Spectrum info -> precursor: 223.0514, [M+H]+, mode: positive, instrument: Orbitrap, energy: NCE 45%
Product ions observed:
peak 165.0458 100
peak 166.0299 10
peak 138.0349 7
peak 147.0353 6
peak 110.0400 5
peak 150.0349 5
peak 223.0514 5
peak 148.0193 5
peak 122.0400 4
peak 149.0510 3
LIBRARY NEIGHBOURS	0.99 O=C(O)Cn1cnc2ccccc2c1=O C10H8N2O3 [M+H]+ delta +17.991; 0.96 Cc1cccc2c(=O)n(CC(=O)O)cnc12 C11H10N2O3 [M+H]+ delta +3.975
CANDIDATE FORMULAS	C10H7FN2O3 (+0.2 ppm), C11H11O3P (-2.1 ppm), C6H11F4O2P (+3.8 ppm), C5H8ClFN6O (+4.1 ppm); 11 CHNOPSFCl formulas within 5 ppm
FORMULA	C10H7FN2O3
FRAGMENTS	165.0458 C8H6FN2O+, 148.0193 C8H3FNO+, 147.0353 C8H4FN2+
SMILES	O=C(O)Cn1cnc2ccc(F)cc2c1=O
